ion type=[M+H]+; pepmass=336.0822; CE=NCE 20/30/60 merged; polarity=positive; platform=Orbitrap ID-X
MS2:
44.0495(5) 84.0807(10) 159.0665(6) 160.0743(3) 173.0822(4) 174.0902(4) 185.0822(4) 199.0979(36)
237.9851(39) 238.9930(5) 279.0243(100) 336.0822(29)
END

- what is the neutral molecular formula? C14H18BrN5
- Proposed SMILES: C1CN(C)CCN1c1ncnc2c1c(Br)cn2C1CC1
